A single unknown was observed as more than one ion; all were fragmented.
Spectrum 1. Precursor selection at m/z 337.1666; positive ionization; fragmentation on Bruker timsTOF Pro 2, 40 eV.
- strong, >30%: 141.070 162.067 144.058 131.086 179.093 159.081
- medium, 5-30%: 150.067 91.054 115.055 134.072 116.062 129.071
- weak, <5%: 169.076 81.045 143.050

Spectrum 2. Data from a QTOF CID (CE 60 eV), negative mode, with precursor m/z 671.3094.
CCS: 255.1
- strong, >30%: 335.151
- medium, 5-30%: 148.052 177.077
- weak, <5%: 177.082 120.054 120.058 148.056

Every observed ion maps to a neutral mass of 336.1593 from 337.1666 as [M+H]+; 336.1583 from 671.3094 as [2M-H]-.
What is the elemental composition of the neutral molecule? C19H20N4O2
What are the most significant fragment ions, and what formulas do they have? from the [2M-H]- precursor, 335.151 C19H19N4O2-; 177.077 C8H9N4O-; 148.052 C7H6N3O-
Structure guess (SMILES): Cc1ccccc1C1CC1C(=O)NCCc1nnc(-c2ccco2)[nH]1
